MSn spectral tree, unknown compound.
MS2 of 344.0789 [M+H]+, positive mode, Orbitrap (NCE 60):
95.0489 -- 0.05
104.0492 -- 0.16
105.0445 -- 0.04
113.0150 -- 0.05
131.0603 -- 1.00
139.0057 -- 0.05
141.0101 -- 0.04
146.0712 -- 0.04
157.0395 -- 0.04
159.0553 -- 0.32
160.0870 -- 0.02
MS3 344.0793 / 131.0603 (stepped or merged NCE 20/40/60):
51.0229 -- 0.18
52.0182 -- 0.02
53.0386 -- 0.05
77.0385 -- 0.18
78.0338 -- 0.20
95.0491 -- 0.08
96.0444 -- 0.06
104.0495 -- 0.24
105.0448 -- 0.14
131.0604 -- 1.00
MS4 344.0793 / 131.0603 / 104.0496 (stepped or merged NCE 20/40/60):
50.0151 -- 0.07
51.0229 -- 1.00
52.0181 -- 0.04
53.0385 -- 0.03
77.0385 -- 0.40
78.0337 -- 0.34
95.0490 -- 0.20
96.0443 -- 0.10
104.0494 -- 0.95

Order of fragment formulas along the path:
C17H15ClN3O3+, minus C9H8ClNO3 gives C8H7N2+, minus CHN gives C7H6N+
- What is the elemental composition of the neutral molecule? C17H14ClN3O3
- What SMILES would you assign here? O=C(COc1ccc(Cl)cc1)NCc1nccnc1-c1ccoc1
